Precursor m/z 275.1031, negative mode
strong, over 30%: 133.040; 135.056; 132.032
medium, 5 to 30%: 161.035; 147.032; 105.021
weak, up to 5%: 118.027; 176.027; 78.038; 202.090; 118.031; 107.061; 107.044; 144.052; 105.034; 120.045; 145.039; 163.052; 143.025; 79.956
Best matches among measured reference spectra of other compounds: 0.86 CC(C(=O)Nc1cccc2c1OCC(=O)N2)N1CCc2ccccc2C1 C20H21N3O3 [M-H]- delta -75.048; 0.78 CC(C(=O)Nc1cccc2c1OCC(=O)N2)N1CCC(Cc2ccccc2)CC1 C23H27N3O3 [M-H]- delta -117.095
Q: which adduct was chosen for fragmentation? [M-H]-
Candidate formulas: C8H17N6O3P (+1.5 ppm), C14H16N2O4 (-2.3 ppm), C10H12N8O2 (+7.4 ppm), C7H16ClF3N6 (+9.7 ppm); 25 CHNOPSFCl formulas within 10 ppm
Which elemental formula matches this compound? C14H16N2O4
Note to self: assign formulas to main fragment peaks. 161.035 C8H5N2O2-; 147.032 C8H5NO2-; 135.056 C7H7N2O-; 133.040 C7H5N2O-
Putative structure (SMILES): O=C1COc2c(cccc2NC(=O)C2CCCCO2)N1
State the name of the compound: N-(3-oxo-3,4-dihydro-2H-1,4-benzoxazin-8-yl)oxane-2-carboxamide
Instrument: Bruker timsTOF Pro 2
Energy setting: 60 eV
Collision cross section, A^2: 170.1
